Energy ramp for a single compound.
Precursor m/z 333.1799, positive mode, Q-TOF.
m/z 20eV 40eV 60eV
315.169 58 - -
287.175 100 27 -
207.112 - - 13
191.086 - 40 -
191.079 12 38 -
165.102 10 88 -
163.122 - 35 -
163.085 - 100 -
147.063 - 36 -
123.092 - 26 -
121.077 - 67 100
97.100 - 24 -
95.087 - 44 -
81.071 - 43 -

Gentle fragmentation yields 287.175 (C17H23N2O2+) as the main ion, while stronger fragmentation makes 121.077 (C7H9N2+) the main ion.
Precursor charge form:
[M+H]+
Top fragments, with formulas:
315.169 C18H23N2O3+; 287.175 C17H23N2O2+; 207.112 C11H15N2O2+; 165.102 C9H13N2O+; 163.122 C10H15N2+; 123.092 C7H11N2+; 121.077 C7H9N2+; 97.100 C7H13+
Suggest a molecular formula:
C18H24N2O4
Annotation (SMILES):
c1(N(C)C(C)=O)ccc(NC(=O)CC2(C(=O)O)CCCCC2)cc1
Record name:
1-({[4-(N-methylacetamido)phenyl]carbamoyl}methyl)cyclohexane-1-carboxylic acid
